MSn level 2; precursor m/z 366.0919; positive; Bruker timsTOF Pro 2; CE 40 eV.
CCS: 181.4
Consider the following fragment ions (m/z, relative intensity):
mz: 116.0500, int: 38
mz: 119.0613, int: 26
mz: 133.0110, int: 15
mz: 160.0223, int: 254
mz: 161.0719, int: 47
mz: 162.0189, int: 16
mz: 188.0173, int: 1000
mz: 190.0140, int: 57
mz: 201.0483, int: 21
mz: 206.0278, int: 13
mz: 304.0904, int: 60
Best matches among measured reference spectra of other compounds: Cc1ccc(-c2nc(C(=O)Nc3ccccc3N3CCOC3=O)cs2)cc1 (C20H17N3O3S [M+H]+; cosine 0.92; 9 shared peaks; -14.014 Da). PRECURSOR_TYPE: [M+H]+. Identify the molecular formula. C19H15N3O3S. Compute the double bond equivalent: 14. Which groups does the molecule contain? amide; carbamate; benzene ring; thiazole. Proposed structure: O=C(Nc1ccccc1N1CCOC1=O)c1csc(-c2ccccc2)n1.
